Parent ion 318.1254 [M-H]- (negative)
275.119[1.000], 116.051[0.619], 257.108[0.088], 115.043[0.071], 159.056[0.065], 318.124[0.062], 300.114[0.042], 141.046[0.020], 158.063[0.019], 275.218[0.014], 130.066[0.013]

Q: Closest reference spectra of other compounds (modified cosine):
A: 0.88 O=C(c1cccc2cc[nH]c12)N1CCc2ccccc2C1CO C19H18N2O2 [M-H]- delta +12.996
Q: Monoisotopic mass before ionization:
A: 319.1321
Q: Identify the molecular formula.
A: C19H17N3O2
Q: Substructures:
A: amide; benzene ring; indole
Q: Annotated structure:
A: NC(=O)C1c2ccccc2CCN1C(=O)c1cc2ccccc2[nH]1
Q: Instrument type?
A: Bruker timsTOF Pro 2
Q: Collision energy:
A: 20/40/60 eV combined
Q: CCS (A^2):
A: 176.7
